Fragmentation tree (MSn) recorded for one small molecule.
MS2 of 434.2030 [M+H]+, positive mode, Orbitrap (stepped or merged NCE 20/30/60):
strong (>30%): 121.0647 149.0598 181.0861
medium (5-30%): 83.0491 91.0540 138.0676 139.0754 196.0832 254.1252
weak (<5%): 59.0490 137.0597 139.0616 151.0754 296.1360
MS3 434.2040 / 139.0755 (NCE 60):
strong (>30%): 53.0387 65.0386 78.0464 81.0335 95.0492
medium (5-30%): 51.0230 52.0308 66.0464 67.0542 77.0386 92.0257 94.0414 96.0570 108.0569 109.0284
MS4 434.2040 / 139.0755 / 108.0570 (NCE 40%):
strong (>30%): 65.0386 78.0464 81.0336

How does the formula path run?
C20H28N5O6+, minus C12H17N5O4 gives C8H11O2+, minus CH3O gives C7H8O+
FORMULA: C20H27N5O6
SMILES: COCCn1c(NC(CO)c2ccc(OC)c(OC)c2)nc2c1c(=O)n(C)c(=O)n2C
NAME: Sdz mks 492
